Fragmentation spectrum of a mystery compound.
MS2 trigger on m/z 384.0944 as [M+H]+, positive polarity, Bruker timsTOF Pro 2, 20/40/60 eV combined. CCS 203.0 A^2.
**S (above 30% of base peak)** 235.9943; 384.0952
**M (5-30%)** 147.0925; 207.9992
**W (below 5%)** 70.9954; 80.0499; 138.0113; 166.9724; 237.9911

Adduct [M+H]+ -> M = 384.0944 - 1.0073 = 383.0871 Da
Formula: C20H18ClN3OS, +3.2 ppm, RDBE 13 (one of 153 candidates at 10 ppm).
Sub-formulas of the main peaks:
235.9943 C11H7ClNOS+, loss of C9H12N2
207.9992 C10H7ClNS+, loss of C10H12N2O
147.0925 C9H11N2+, loss of C11H8ClNOS
80.0499 C5H6N+, loss of C15H13ClN2OS
Which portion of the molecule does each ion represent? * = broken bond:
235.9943 *C(=O)c1sc(-c2cccc(Cl)c2)nc1C
207.9992 *c1sc(-c2cccc(Cl)c2)nc1C
147.0925 *N1CCCC1c1ccncc1
80.0499 *c1ccncc1
Answer: C20H18ClN3OS, Cc1nc(-c2cccc(Cl)c2)sc1C(=O)N1CCCC1c1ccncc1
